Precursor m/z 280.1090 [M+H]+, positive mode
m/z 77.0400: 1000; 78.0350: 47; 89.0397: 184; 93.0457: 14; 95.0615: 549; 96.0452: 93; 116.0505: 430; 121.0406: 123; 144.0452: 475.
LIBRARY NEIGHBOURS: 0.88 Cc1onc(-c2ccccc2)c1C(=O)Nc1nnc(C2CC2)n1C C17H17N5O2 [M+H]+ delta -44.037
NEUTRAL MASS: 279.1008
FORMULA: C16H13N3O2
FRAGMENTS: 144.0452 C9H6NO+; 121.0406 C6H5N2O+; 116.0505 C8H6N+; 95.0615 C5H7N2+; 77.0400 C6H5+
DIAGNOSTIC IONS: 77.0400 = phenyl
SMILES: Cc1onc(-c2ccccc2)c1C(=O)Nc1ccncc1
NAME: 5-methyl-3-phenyl-N-(pyridin-4-yl)-1,2-oxazole-4-carboxamide
INSTRUMENT: Bruker timsTOF Pro 2
COLLISION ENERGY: 60 eV
CCS: 166.2
